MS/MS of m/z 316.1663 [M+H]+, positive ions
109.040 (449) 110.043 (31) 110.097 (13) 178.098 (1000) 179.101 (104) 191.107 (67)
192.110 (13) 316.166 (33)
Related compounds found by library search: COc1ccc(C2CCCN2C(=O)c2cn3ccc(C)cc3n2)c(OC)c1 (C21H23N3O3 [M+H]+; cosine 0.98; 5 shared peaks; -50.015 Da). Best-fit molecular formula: C17H21N3O3. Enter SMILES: COc1ccc(C2CCCN2c2nc(C3CC3)no2)c(OC)c1. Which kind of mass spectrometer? Bruker timsTOF Pro 2. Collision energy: 20 eV. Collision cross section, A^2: 170.7.
